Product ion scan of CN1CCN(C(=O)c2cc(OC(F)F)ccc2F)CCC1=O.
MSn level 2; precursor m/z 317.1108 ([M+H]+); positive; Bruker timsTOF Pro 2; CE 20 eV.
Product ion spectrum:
Ion m/z|intensity
98.060|2
111.092|56
112.076|62
184.057|2
189.016|36
197.089|4
225.083|3
232.058|55
245.090|61
246.081|24
249.103|44
251.101|3
263.099|13
275.100|11
297.105|57
299.101|100
317.111|77
